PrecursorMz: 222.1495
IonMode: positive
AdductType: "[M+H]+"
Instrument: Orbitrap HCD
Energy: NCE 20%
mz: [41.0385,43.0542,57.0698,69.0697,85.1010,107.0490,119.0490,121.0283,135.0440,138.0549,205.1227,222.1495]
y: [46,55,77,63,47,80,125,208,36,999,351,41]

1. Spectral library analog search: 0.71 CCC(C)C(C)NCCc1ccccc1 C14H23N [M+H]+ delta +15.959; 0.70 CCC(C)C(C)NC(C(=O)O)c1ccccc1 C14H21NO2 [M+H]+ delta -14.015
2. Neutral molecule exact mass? 221.1416
3. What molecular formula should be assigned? C13H19NO2
4. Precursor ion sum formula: C13H20NO2+
5. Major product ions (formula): 205.1227 C13H17O2+; 138.0549 C7H8NO2+; 121.0283 C7H5O2+
6. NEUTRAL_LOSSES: H3N (ammonia) to 205.1227
7. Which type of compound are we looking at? Phenol ethers
8. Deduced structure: CCCCCCOc1ccccc1C(N)=O
9. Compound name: exalamide
